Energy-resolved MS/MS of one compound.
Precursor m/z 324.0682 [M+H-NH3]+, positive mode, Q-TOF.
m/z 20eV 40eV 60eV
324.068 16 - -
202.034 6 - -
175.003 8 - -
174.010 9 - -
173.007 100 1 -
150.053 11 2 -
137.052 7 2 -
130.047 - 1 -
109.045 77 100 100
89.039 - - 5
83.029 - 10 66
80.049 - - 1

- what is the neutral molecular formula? C13H16F4N2O2S
- Deduced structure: Cc1cc(F)cc(S(=O)(=O)N2CC(N)CCC2C(F)(F)F)c1
